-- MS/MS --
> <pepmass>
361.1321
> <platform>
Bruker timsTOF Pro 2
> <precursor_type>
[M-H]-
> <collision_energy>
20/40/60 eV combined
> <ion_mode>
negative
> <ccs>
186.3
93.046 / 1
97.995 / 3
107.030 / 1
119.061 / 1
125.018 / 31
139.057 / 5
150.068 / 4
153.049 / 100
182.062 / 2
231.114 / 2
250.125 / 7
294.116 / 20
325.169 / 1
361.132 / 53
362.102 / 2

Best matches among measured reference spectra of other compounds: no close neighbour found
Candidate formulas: C14H24Cl2N6O (+1.4 ppm), C15H21F3N4OS (+1.5 ppm), C12H19F5N4O3 (+4.5 ppm), C15H24F2N4S2 (-4.6 ppm); 95 CHNOPSFCl formulas within 10 ppm
Assigned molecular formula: C15H21F3N4OS
Ion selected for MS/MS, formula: C15H20F3N4OS-
Inferred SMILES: O=C(NCC1CCN(CC(F)(F)F)C1)Nc1nc(C2CCC2)cs1
Putative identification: 1-(4-cyclobutyl-1,3-thiazol-2-yl)-3-{[1-(2,2,2-trifluoroethyl)pyrrolidin-3-yl]methyl}urea
